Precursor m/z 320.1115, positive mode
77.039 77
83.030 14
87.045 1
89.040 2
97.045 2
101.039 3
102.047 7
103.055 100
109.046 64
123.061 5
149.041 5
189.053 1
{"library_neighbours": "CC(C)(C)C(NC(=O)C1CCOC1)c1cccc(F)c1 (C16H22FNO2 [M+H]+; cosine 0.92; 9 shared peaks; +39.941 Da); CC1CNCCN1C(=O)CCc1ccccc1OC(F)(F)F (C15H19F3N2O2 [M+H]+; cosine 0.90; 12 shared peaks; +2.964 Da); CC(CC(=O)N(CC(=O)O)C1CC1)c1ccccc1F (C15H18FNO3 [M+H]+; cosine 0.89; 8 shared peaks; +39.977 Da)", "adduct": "[M+H]+", "candidate_formulas": "C17H18FNO2S (0.0 ppm), C14H16F3NO4 (+3.4 ppm), C12H13F4N5O (-4.4 ppm), C9H17ClF3N5O2 (+6.1 ppm); 55 CHNOPSFCl formulas within 10 ppm", "formula": "C14H16F3NO4", "precursor_ion": "C14H17F3NO4+", "fragments": "102.047 C8H6+, 77.039 C6H5+", "smiles": "CC(C)(NC(=O)CCc1ccccc1OC(F)(F)F)C(=O)O", "instrument": "Bruker timsTOF Pro 2", "collision_energy": "60 eV", "ccs": "161.8"}
